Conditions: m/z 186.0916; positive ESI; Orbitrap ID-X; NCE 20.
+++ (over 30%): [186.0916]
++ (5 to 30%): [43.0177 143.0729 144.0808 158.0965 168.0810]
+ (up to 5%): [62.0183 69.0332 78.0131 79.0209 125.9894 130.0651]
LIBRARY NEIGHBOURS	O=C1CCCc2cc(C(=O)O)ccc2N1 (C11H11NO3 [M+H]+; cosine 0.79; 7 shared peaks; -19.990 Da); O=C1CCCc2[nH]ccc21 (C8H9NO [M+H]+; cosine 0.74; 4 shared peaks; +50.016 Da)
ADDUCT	[M+H]+
FORMULA	C12H11NO
FRAGMENTS	168.0810 C12H10N+; 144.0808 C10H10N+; 43.0177 C2H3O+
NEUTRAL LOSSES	H2O (water) to 168.0810
GROUPS	ketone; benzene ring; indole
SMILES	CC(=O)C=Cc1c[nH]c2ccccc12
